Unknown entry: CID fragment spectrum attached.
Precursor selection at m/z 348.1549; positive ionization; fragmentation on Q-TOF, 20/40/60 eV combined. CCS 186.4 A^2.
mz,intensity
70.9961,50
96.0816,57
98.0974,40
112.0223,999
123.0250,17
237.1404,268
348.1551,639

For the [M+H]+ case the neutral comes to 348.1549 - 1.0073 = 347.1476 Da.
Of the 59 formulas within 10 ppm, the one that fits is C18H22FN3OS (+2.5 ppm, RDBE 9).
MS2 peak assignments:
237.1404 C13H18FN2O+, loss of C5H5NS
98.0974 C6H12N+, loss of C12H11FN2OS
96.0816 C6H10N+, loss of C12H13FN2OS
Here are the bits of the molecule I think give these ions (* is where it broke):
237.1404 *N1CCC(NC(=O)c2ccccc2F)C(C)C1
98.0974 *C1CCN(*)CC1C
96.0816 *C1CCN(*)CC1C
Solution: 2-fluoro-N-{3-methyl-1-[(2-methyl-1,3-thiazol-5-yl)methyl]piperidin-4-yl}benzamide (C18H22FN3OS), SMILES Cc1ncc(CN2CCC(NC(=O)c3ccccc3F)C(C)C2)s1.
